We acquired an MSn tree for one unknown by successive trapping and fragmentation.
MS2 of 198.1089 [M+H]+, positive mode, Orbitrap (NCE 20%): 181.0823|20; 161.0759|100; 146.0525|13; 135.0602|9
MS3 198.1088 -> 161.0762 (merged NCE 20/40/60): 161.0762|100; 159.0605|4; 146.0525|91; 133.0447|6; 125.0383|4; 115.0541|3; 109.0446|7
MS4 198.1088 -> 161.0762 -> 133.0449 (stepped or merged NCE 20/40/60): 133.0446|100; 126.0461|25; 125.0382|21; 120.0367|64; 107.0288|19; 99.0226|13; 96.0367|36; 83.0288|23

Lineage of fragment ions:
C11H14F2N+ -(FH4N)-> C11H10F+ -(C2H4)-> C9H6F+
1. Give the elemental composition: C11H13F2N
2. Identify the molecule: Mofegiline
3. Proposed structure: NCC(=CF)CCc1ccc(F)cc1
